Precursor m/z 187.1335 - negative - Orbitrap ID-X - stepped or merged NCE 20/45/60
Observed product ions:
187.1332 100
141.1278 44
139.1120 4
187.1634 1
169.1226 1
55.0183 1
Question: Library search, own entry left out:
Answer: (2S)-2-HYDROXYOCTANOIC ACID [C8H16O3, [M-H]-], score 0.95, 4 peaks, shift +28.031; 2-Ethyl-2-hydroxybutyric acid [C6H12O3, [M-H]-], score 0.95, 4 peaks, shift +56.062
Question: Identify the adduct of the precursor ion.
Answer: [M-H]-
Question: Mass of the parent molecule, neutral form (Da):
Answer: 188.1412
Question: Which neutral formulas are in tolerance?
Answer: C10H20O3 (-2.5 ppm)
Question: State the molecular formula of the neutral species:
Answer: C10H20O3
Question: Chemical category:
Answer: Organic acids and derivatives / Hydroxy acids and derivatives
Question: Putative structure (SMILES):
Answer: CCCCCCCCC(O)C(=O)O
Question: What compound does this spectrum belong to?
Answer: hydroxydecanoic acid
